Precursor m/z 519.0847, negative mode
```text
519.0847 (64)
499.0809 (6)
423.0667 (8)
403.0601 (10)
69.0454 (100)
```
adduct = [M-H]-
formula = C21H18ClF5N4O4
smiles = CCn1c(CO)nn(-c2cc(OC(C)C(F)(F)F)c(C(=O)Nc3c(F)cccc3Cl)cc2F)c1=O
instrument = Orbitrap ID-X
collision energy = NCE 20
